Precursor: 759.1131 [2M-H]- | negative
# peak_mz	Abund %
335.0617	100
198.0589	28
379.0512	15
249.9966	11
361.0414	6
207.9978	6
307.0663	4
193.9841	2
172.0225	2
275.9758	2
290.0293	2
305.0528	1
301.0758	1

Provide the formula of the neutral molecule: C17H17ClN2O4S. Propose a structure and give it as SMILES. O=C(O)CN(C(=O)c1csc(-c2ccc(Cl)cc2)n1)C1CCOCC1. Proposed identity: 2-{1-[2-(4-chlorophenyl)-1,3-thiazol-4-yl]-N-(oxan-4-yl)formamido}acetic acid. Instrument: Bruker timsTOF Pro 2. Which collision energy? 60 eV. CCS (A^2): 259.6.
